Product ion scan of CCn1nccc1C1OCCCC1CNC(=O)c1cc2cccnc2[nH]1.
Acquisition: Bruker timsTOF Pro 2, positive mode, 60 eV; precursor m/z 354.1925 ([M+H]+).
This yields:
above 30% of base peak | 117.0453 / 145.0403
5-30% | 80.0507 / 81.0456 / 90.0346 / 94.0654 / 107.0613 / 109.0768 / 119.0609 / 121.0767 / 135.0925 / 181.1341
below 5% | 77.0392 / 93.0574 / 106.0659 / 108.0813
Ion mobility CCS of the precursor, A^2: 184.0
